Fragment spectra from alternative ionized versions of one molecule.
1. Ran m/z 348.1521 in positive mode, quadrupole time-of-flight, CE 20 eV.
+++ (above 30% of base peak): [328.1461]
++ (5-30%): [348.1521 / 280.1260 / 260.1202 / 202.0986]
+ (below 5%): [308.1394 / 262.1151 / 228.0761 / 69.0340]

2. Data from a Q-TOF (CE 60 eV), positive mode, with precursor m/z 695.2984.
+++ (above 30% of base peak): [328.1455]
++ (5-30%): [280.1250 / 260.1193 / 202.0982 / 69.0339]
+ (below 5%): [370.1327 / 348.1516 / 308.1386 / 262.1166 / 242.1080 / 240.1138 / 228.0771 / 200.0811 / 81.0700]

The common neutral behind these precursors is 347.1448 from 348.1521 as [M+H]+, 347.1456 from 695.2984 as [2M+H]+.
Empirical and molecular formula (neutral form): C18H19F2N3O2
Fragment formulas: from the [2M+H]+ precursor, 328.1455 C18H19FN3O2+, 280.1250 C17H15FN3+, 260.1193 C14H15FN3O+, 228.0771 C12H10N3O2+, 69.0339 C4H5O+
Any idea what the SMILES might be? C(C(=O)Nc1cccc(-c2noc(C3CC3)n2)c1)C1CCCC1(F)F
